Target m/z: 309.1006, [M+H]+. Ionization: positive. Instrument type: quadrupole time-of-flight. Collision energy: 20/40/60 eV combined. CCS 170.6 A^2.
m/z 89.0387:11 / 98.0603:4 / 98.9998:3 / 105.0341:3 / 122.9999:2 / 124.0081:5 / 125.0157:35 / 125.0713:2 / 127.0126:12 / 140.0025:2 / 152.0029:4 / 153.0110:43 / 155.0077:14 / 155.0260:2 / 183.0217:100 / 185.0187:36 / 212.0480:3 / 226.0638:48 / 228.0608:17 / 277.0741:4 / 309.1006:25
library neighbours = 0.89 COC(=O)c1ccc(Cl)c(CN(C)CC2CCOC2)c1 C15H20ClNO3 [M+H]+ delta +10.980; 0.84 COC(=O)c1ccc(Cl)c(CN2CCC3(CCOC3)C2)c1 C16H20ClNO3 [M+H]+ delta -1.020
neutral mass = 308.0928
formula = C15H17ClN2O3
fragments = 277.0741 C14H14ClN2O2+; 226.0638 C11H13ClNO2+; 183.0217 C9H8ClO2+; 153.0110 C8H6ClO+; 152.0029 C8H5ClO+; 125.0157 C7H6Cl+; 124.0081 C7H5Cl+; 89.0387 C7H5+
groups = ester; methoxy; tertiary amine; benzene ring; aryl chloride
smiles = COC(=O)c1ccc(Cl)c(CN(C)Cc2cc(C)on2)c1
